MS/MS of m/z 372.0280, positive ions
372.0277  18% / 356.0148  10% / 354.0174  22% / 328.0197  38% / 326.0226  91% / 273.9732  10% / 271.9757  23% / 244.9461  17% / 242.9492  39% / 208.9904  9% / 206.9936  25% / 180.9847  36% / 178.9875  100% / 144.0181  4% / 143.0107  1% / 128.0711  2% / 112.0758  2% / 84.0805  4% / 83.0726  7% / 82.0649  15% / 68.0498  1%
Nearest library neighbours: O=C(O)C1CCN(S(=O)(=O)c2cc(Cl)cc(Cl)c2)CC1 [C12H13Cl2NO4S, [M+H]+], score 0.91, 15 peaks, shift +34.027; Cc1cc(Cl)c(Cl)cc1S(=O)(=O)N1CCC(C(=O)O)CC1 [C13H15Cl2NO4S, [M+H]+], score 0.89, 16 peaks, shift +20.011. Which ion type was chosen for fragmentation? [M+H]+. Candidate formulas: C13H13ClF3NO4S (+0.4 ppm), C17H10FN3O2S2 (+2.4 ppm), C12H2F5N7O2 (+4.6 ppm), C13H14Cl2F3N3S (-8.2 ppm), C16H9ClF3NO4 (+9.4 ppm); 165 CHNOPSFCl formulas within 10 ppm. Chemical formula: C13H13ClF3NO4S. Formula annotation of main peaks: 326.0226 C12H12ClF3NO2S+, 242.9492 C7H3ClF3O2S+, 178.9875 C7H3ClF3+. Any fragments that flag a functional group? 84.0805 = tetrahydropyridinium (piperidine type). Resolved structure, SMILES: O=C(O)C1CCN(S(=O)(=O)c2ccc(Cl)c(C(F)(F)F)c2)CC1. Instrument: Bruker timsTOF Pro 2. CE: 20/40/60 eV combined. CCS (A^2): 172.1.
